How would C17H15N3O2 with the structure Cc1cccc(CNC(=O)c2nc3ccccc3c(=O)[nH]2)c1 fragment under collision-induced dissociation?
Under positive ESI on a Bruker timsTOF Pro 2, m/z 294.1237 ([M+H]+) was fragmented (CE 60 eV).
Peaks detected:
- 77.039 ... 0.69 "C6H5+"
- 79.055 ... 0.54 "C6H7+"
- 90.034 ... 0.02
- 103.055 ... 0.36 "C8H7+"
- 105.070 ... 1.00 "C8H9+"
CCS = 174.8
